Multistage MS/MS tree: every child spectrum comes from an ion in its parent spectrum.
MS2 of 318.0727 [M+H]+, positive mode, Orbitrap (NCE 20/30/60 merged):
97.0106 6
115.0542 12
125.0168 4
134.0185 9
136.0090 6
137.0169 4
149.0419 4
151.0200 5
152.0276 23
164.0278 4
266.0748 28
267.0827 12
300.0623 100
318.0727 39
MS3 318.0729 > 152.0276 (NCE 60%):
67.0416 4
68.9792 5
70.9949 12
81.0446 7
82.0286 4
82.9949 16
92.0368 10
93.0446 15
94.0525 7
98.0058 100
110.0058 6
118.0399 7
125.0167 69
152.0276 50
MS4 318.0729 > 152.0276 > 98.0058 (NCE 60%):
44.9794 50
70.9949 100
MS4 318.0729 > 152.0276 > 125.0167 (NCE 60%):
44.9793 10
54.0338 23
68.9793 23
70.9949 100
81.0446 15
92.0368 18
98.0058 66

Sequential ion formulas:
C15H16N3OS2+ -(C9H10OS)-> C6H6N3S+ -(C2H2N2)-> C4H4NS+
C15H16N3OS2+ -(C9H10OS)-> C6H6N3S+ -(CHN)-> C5H5N2S+
Formula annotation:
C15H15N3OS2
Which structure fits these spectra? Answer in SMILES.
OC(CNc1nc2cnccc2s1)(c1cccs1)C1CC1
